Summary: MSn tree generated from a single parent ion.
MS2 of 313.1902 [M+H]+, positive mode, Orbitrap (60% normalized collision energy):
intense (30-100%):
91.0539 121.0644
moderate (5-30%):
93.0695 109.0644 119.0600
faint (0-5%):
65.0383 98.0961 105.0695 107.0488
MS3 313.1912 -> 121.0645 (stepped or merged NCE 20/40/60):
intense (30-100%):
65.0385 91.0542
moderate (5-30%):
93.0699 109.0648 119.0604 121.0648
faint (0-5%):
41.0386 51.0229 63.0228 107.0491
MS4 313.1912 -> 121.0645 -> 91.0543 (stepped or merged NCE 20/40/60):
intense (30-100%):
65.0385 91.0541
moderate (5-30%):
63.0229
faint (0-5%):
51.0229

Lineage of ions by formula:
C19H25N2O2+ -(C11H16N2O)-> C8H9O+ -(CH2O)-> C7H7+
formula	C19H24N2O2
smiles	COc1ccccc1CN1CCCC(COc2ccncc2)C1
